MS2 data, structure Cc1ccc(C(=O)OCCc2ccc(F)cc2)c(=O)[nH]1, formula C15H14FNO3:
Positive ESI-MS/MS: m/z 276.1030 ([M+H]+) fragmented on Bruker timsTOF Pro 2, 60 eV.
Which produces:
Ion at 77.039, int. 1000 "C6H5+"
Ion at 80.050, int. 99 "C5H6N+"
Ion at 97.044, int. 101 "C6H6F+"
Ion at 102.046, int. 81 "C8H6+"
Ion at 103.054, int. 799 "C8H7+"
Ion at 108.045, int. 86 "C6H6NO+"
Ion at 123.060, int. 68 "C8H8F+"
Ion at 136.040, int. 71
Collision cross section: 160.0
